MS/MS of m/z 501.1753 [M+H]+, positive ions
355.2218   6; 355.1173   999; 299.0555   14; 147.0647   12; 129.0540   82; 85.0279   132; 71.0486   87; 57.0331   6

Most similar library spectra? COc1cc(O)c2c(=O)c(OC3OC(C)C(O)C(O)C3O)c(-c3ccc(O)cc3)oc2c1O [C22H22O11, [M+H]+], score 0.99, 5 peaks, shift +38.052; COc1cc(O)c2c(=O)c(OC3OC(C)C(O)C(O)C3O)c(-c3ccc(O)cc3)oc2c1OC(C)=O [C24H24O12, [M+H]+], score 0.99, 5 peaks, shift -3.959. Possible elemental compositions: C12H31ClF2N10O3S2 (+0.3 ppm), C26H28O10 (-0.4 ppm), C18H32N2O12S (+0.9 ppm), C16H30Cl2F4N6O3 (-2.5 ppm); 211 CHNOPSFCl formulas within 5 ppm. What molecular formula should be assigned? C26H28O10. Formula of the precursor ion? C26H29O10+. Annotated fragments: 355.1173 C20H19O6+; 129.0540 C6H9O3+; 85.0279 C4H5O2+; 71.0486 C4H7O+. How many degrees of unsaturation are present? 13. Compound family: Phenylpropanoids and polyketides > Flavonoids. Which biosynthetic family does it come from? Shikimates and Phenylpropanoids / Flavonoids / Flavonols. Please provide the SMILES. CC(C)=CCc1c(O)cc(O)c2c(=O)c(OC3OC(C)C(O)C(O)C3O)c(-c3ccc(O)cc3)oc12. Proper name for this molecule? Baohuoside II. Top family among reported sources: Berberidaceae. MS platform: Orbitrap ID-X. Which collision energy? NCE 20%.
